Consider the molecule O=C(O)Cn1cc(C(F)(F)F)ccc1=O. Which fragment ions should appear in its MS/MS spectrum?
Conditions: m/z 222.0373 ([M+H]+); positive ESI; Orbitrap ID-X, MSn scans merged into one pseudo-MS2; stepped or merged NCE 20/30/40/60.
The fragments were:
79.0415	20	C5H5N+
101.0196	12
146.0212	14	C6H3F3N+
148.0367	99	C6H5F3N+
164.0318	100	C6H5F3NO+
194.0422	34	C7H7F3NO2+
204.0264	31	C8H5F3NO2+
222.0370	12	C8H7F3NO3+
